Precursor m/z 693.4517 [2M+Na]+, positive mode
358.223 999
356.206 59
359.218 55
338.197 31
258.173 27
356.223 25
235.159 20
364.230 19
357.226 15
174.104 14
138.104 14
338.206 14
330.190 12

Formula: C17H29N5O2
Smiles: CC(C)COC(=O)N1CCN(Cc2nnc(C3CCC3)n2C)CC1
Instrument: Bruker timsTOF Pro 2
Collision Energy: stepped 20/40/60 eV
Ccs: 265.7
